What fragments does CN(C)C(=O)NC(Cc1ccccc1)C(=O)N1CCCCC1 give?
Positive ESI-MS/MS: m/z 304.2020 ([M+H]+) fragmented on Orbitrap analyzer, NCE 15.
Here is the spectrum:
m/z: 86.0960, i: 30, ann: C5H12N+
m/z: 191.1175, i: 54, ann: C11H15N2O+
m/z: 219.1125, i: 100, ann: C12H15N2O2+
m/z: 259.1437, i: 3, ann: C15H19N2O2+
